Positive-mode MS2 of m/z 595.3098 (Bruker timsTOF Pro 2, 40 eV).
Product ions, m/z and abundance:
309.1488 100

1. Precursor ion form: [2M+Na]+
2. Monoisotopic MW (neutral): 286.1605
3. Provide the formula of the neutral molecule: C13H20F2N4O
